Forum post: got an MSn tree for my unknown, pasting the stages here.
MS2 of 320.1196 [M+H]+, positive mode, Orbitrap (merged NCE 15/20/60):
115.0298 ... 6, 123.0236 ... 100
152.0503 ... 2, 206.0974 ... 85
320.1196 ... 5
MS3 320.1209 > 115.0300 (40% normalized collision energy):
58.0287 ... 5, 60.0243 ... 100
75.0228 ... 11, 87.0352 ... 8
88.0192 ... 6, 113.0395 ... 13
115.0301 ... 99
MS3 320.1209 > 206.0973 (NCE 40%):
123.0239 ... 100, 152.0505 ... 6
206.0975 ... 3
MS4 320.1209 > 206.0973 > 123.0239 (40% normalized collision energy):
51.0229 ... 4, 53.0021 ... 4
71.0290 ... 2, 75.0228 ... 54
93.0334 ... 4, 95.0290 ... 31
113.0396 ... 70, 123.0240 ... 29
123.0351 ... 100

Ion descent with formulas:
C16H16F2N3O2+ -(C12H12FNO)-> C4H4FN2O+
C16H16F2N3O2+ -(C4H3FN2O)-> C12H13FNO+ -(C5H9N)-> C7H4FO+
FORMULA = C16H15F2N3O2
SMILES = O=C(c1ccccc1F)N1CCC(Oc2ncc(F)cn2)CC1
